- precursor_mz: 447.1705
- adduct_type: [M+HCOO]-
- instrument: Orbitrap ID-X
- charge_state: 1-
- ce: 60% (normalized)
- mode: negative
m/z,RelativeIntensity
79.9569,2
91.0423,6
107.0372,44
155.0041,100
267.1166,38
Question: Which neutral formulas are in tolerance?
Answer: C20H26N4O3S (-0.7 ppm), C14H32Cl2N6OS (-3.1 ppm), C18H33Cl2FO4 (-4.2 ppm); 58 CHNOPSFCl formulas within 5 ppm
Question: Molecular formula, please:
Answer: C20H26N4O3S
Question: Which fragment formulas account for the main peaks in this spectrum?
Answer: 267.1166 C13H19N2O2S-, 91.0423 C6H5N-
Question: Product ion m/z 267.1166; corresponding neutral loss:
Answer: C8H8N2O3
Question: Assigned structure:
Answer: c1cc(NC(=O)NCc2cccnc2)ccc1S(=O)(=O)N1CC(C)CC(C)C1
